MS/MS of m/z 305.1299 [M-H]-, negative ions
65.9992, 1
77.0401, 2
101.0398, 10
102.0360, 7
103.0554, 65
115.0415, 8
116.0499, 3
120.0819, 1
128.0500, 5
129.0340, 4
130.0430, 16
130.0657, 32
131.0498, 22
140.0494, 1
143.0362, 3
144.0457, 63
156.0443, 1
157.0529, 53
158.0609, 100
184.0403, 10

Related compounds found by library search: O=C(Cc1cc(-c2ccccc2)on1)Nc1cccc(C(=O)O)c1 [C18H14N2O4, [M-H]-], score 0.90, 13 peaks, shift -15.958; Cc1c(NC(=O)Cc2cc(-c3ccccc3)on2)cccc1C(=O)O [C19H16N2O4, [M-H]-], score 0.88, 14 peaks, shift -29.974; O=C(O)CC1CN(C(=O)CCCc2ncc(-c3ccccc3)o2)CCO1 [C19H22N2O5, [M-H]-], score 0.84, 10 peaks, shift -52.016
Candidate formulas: C19H18N2O2 (+1.1 ppm), C11H19F5N2O2 (+1.7 ppm), C16H19FN2O3 (-2.6 ppm), C8H20F2N4O6 (+6.8 ppm); 33 CHNOPSFCl formulas within 10 ppm
What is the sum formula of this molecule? C19H18N2O2
Can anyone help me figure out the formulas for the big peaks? 158.0609 C10H8NO-; 157.0529 C10H7NO-; 144.0457 C9H6NO-; 130.0657 C9H8N-; 103.0554 C8H7-
Compound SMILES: n1oc(-c2ccccc2)cc1CC(=O)Nc1ccccc1CC
Instrument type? Bruker timsTOF Pro 2
Energy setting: 40 eV
Collision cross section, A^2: 180.0
